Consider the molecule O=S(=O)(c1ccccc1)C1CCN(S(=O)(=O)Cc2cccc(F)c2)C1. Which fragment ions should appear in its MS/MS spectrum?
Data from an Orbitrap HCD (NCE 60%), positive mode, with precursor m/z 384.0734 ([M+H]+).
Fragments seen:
68.050	9	C4H6N+
69.057	6	C4H7N+
70.065	12	C4H8N+
109.045	100	C7H6F+
172.924	7
